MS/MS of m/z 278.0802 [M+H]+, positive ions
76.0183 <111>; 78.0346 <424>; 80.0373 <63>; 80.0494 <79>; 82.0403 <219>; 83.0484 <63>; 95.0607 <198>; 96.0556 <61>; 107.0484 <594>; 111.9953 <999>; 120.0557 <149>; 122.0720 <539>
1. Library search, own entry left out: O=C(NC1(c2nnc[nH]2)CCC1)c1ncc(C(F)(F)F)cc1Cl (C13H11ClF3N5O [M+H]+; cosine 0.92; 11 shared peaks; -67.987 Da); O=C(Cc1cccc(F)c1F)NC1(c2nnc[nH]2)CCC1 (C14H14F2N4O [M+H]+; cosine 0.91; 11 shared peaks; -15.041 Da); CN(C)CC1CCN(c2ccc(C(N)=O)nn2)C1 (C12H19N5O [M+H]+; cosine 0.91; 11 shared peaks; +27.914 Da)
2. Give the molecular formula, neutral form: C12H12ClN5O
3. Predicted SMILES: O=C(NC1(c2nnc[nH]2)CCC1)c1ccc(Cl)cn1
4. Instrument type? Bruker timsTOF Pro 2
5. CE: 60 eV
6. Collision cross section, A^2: 162.9
